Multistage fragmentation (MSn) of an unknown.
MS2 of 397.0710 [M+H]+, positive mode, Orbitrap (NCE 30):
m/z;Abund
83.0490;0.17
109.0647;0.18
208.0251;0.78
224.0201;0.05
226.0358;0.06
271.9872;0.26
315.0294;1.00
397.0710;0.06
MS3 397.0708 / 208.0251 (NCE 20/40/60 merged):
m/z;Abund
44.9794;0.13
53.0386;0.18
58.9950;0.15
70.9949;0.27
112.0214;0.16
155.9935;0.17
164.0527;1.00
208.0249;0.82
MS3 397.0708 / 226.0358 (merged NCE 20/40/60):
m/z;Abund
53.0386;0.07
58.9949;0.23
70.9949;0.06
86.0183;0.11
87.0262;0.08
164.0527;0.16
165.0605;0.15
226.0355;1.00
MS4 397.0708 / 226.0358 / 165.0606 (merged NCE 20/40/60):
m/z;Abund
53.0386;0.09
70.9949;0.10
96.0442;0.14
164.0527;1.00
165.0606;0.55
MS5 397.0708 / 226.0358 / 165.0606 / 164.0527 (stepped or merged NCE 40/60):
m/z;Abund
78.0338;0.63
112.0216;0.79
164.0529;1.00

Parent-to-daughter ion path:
C17H21N2O3S3+, minus C7H11NO3S gives C10H10NS2+
C17H21N2O3S3+, minus C7H9NO2S gives C10H12NOS2+
Question: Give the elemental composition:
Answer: C17H20N2O3S3
Question: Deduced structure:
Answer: Cc1nc(-c2cc(S(=O)(=O)NC(C)Cc3ccco3)c(C)s2)sc1C
